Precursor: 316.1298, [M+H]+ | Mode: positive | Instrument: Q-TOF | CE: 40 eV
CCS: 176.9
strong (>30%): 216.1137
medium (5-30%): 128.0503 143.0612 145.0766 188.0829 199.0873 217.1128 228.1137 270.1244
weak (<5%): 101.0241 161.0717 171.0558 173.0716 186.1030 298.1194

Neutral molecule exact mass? 315.1219. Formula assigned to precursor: C16H18N3O4+. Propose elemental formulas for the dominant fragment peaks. 270.1244 C15H16N3O2+; 228.1137 C13H14N3O+; 216.1137 C12H14N3O+; 199.0873 C12H11N2O+; 188.0829 C10H10N3O+; 145.0766 C9H9N2+; 143.0612 C9H7N2+; 128.0503 C9H6N+. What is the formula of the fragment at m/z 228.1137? C13H14N3O+. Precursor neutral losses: CH2O2 (formic acid (or H2O + CO)) to 270.1244. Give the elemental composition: C16H17N3O4. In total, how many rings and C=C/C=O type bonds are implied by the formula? 10. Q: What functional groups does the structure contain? carboxylic acid, amide, benzene ring, pyridine. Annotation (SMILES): CCNC(=O)c1cc(NC(=O)CCC(=O)O)nc2ccccc12. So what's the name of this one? 3-{[4-(ethylcarbamoyl)quinolin-2-yl]carbamoyl}propanoic acid.
